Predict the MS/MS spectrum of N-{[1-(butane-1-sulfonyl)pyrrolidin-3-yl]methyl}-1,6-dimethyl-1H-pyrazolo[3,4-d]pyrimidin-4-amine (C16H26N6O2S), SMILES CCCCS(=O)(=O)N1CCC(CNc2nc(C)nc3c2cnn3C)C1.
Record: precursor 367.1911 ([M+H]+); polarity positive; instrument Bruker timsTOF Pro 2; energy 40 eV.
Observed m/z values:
367.1930 100 C16H27N6O2S+
177.1017 97
164.0939 42 C7H10N5+
176.0944 27 C8H10N5+
148.0752 21
204.1250 21 C10H14N5+
247.1679 20 C12H19N6+
188.0952 17
203.1170 15
202.1098 14 C10H12N5+
149.0830 13 C7H9N4+
187.0984 7 C10H11N4+
84.0818 7 C5H10N+
230.1411 5 C12H16N5+
147.0672 5 C7H7N4+
245.1511 5 C12H17N6+
82.0663 4 C5H8N+
218.1334 4
216.1252 4 C11H14N5+
163.0860 3
Ion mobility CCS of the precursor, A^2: 186.5
